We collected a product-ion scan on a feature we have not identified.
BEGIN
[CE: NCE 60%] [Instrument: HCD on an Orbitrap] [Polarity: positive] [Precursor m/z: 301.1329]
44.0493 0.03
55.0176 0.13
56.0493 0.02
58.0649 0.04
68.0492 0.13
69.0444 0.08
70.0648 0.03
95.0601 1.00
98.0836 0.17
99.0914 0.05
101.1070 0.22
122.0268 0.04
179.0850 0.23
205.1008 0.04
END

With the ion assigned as [M+H]+, the free molecule has mass 301.1329 - 1.0073 = 300.1256.
Mass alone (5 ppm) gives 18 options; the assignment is C12H20N4O3S, error 0.0 ppm, RDBE 5.
Subformula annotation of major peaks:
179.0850 C6H15N2O2S+, loss of C6H6N2O
101.1070 C5H13N2+, loss of C7H8N2O3S
99.0914 C5H11N2+, loss of C7H10N2O3S
98.0836 C5H10N2+, loss of C7H11N2O3S
95.0601 C5H7N2+, loss of C7H14N2O3S
69.0444 C3H5N2+, loss of C9H16N2O3S
68.0492 C4H6N+, loss of C8H15N3O3S
58.0649 C3H8N+, loss of C9H13N3O3S
55.0176 C3H3O+, loss of C9H18N4O2S
Assign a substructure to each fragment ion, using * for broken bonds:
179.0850 *N1CCCN(S(C)(=O)=O)CC1
101.1070 *N1CCCN(*)CC1
99.0914 *N1CCCN(*)CC1
98.0836 *N1CCCN(*)CC1
The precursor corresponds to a C12H20N4O3S species with structure S(C)(=O)(=O)N1CCCN(C(=O)C(C)n2cccn2)CC1.
